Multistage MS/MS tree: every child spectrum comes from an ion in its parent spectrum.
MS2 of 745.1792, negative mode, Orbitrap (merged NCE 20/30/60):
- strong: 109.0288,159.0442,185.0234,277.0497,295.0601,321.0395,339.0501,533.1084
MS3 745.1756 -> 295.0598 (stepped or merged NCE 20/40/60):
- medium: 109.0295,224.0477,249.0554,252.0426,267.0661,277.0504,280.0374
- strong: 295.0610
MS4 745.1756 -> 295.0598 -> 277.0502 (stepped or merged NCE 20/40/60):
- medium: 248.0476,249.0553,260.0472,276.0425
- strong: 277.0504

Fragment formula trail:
C38H33O16- -(C21H22O11)-> C17H11O5- -(H2O)-> C17H9O4-
ADDUCT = [M-H]-
FORMULA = C38H34O16
CLASS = Phenylpropanoids and polyketides > 2-arylbenzofuran flavonoids
SMILES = C(c1ccc(O)c(O)c1)C(OC(=O)C1c2c(C=CC(=O)OC(Cc3ccc(O)c(O)c3)C(=O)OC)ccc(O)c2OC1c1ccc(O)c(O)c1)C(=O)OC
NAME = Dimethyl lithospermate B
REPORTED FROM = Salvia przewalskii, Cynoglossum stylosum
